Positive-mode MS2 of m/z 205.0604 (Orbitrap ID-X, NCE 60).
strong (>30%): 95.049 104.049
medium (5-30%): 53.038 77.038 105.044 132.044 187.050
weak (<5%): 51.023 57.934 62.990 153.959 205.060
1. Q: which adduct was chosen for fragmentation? [M+H]+
2. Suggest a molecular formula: C10H8N2O3
3. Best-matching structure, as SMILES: O=C(O)c1nn(-c2ccccc2)cc1O
